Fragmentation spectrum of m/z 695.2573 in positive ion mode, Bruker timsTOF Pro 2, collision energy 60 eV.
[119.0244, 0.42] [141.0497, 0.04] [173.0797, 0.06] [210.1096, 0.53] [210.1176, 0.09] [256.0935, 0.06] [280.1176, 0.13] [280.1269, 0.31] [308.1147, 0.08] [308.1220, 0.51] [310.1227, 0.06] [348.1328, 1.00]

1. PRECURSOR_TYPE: [2M+H]+
2. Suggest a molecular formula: C18H16F3N3O
3. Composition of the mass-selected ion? C36H33F6N6O2+
4. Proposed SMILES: c1ccc(C(F)(F)F)cc1C1CCCN(C(=O)c2c[nH]c(C#N)c2)C1
